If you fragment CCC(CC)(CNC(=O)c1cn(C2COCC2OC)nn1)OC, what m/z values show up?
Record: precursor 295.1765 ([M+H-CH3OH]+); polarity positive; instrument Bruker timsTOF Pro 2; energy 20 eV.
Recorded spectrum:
strong (>30%): 213.099 [C8H13N4O3+] 295.177 [C14H23N4O3+]
medium (5-30%): 101.061 [C5H9O2+] 140.108 [C8H14NO+] 196.073 [C8H10N3O3+]
weak (<5%): 69.034 [C4H5O+] 167.120 168.066
